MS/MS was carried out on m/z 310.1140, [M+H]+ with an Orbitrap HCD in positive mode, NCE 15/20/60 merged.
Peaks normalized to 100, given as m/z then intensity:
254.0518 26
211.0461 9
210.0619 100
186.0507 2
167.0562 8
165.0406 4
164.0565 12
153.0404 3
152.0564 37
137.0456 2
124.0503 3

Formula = C12H15N5O5
Smiles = N(C(=O)OC(C)(C)C)c1nc(=O)c2ncn(CC(=O)O)c2[nH]1
